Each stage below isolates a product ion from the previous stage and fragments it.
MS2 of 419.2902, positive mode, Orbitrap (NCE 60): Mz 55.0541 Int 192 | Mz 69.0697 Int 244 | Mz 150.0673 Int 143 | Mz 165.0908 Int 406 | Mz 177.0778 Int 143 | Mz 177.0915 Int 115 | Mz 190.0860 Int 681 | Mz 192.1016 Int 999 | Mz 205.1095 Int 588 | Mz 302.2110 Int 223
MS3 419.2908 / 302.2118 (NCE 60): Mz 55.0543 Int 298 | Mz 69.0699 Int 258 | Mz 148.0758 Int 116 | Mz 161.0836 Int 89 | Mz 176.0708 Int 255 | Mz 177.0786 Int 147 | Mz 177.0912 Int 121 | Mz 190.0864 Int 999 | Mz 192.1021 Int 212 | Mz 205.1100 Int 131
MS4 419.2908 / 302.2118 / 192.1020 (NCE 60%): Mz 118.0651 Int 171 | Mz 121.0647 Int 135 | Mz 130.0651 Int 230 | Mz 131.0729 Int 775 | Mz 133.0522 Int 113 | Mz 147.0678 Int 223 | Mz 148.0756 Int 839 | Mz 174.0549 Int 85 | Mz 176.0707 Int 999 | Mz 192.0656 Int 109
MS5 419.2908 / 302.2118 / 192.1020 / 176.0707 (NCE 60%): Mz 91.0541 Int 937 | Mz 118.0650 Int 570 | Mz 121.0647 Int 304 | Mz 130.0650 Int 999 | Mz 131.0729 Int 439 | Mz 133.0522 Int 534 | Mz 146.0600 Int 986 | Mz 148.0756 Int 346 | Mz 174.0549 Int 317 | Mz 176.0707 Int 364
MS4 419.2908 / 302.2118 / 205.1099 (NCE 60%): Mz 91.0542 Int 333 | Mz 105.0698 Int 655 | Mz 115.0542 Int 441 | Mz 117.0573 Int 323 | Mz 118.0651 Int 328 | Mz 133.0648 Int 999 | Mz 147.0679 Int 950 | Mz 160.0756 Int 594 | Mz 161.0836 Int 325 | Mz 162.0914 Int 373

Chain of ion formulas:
C24H39N2O4+, minus C5H11NO2 gives C19H28NO2+, minus C8H14 gives C11H14NO2+, minus CH4 gives C10H10NO2+
C24H39N2O4+, minus C5H11NO2 gives C19H28NO2+, minus C7H13 gives C12H15NO2+
Q: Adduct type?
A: [M+H]+
Q: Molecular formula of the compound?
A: C24H38N2O4
Q: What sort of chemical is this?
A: Organic acids and derivatives > Carboxylic acids and derivatives
Q: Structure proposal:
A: COc1cc2c(cc1OC)C1CC(OC(=O)C(N)C(C)C)C(CC(C)C)CN1CC2
Q: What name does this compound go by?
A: Valbenazine
